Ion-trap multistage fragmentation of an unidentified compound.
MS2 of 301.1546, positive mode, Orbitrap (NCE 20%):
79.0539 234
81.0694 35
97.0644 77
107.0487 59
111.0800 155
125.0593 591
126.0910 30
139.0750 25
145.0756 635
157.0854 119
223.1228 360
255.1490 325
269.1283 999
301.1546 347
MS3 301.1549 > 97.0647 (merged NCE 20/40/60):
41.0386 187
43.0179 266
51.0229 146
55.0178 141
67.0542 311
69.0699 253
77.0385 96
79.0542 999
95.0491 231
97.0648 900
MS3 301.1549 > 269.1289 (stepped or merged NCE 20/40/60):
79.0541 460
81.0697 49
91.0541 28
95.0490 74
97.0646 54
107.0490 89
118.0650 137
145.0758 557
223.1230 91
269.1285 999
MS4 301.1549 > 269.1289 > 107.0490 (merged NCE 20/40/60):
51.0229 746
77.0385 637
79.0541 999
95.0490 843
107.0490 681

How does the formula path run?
C17H21N2O3+ -(C11H12N2O2)-> C6H9O+
C17H21N2O3+ -(CH4O)-> C16H17N2O2+ -(C9H10N2O)-> C7H7O+
- Fragmented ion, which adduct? [M+H]+
- Suggest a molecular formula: C17H20N2O3
- Enter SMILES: COC1CCC(C(=O)O)(n2cc(-c3ccccc3)cn2)CC1
